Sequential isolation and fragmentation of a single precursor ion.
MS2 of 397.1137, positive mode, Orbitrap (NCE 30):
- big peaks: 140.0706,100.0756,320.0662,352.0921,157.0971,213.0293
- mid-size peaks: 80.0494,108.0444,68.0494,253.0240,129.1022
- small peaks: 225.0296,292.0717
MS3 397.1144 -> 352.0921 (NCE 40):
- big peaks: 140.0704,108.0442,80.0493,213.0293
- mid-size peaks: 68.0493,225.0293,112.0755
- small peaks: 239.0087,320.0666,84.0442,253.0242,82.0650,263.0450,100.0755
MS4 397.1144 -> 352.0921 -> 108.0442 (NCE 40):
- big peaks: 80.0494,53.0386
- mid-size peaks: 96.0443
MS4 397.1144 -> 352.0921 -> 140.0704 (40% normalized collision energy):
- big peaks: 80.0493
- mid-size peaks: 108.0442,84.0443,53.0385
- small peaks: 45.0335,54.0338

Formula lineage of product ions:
C17H19F2N4O3S+ -(CH3NO)-> C16H16F2N3O2S+ -(C10H10F2N2OS)-> C6H6NO+
C17H19F2N4O3S+ -(CH3NO)-> C16H16F2N3O2S+ -(C9H6F2N2S)-> C7H10NO2+
So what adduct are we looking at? [M+H]+
Which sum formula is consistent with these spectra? C17H18F2N4O3S
Enter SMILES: COC1CC(C(N)=O)N(CC(=O)Nc2nc(-c3ccc(F)c(F)c3)cs2)C1
